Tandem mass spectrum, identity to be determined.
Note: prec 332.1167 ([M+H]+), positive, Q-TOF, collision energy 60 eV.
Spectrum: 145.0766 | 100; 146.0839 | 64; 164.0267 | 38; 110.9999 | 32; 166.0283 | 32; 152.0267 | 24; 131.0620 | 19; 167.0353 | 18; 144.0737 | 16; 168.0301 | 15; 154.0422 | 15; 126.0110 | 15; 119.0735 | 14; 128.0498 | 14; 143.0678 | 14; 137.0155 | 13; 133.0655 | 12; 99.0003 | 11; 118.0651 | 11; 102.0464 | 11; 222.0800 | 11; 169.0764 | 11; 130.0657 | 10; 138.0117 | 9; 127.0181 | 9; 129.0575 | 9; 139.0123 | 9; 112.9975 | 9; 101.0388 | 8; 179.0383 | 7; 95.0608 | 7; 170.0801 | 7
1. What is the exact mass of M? 331.1088
2. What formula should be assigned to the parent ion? C17H19ClN3O2+
3. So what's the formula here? C17H18ClN3O2
4. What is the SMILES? c1(C)c(C)nn(-c2ccc(Cl)cc2)c1NC(=O)CCOCC#C
